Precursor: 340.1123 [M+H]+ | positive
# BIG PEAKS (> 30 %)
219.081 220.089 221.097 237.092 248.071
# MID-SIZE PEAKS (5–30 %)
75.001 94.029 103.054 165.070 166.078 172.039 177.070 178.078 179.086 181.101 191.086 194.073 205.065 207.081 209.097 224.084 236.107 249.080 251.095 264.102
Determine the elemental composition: C18H17N3O2S
Putative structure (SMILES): COc1cc2c(-c3ccccc3)c(C)oc2cc1C=NNC(N)=S
MS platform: Orbitrap ID-X
CE: NCE 60
